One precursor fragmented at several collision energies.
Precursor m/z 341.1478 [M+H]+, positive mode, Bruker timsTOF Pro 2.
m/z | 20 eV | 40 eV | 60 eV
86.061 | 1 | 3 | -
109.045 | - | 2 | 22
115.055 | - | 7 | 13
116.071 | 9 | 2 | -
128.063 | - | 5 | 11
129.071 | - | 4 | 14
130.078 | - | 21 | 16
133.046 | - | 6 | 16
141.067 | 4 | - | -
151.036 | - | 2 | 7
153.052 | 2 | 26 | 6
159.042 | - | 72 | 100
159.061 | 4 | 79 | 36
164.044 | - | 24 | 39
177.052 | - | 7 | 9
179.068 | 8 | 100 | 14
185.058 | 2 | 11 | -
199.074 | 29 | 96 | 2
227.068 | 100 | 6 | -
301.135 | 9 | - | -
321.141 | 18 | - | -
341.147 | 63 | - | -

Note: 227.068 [C12H10F3O+] is the top peak at low CE, replaced by 159.042 [C8H6F3+] once the energy is high.
fragments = 321.141 C17H19F2N2O2+; 227.068 C12H10F3O+; 199.074 C11H10F3+; 185.058 C10H8F3+; 159.042 C8H6F3+; 109.045 C7H6F+
formula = C17H19F3N2O2
smiles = CNC(=O)C1CN(C(=O)C2(Cc3ccc(C(F)(F)F)cc3)CC2)C1
